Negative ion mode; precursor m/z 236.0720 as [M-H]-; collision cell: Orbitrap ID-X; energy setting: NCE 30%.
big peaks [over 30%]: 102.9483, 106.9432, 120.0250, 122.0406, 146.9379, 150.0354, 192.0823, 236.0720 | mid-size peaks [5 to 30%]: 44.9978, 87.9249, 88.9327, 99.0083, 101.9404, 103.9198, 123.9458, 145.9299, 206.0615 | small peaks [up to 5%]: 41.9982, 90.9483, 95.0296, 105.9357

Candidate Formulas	C6H13FN5O2P (+0.8 ppm), C8H11N7S (-1.6 ppm), C12H12FNO3 (-3.6 ppm), C7H15N3O4S (+4.0 ppm); 10 CHNOPSFCl formulas within 5 ppm
Formula	C12H12FNO3
Diagnostic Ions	41.9982 = cyanate
Rdbe	7
Smiles	O=C(O)C1CC(=O)N(Cc2cccc(F)c2)C1
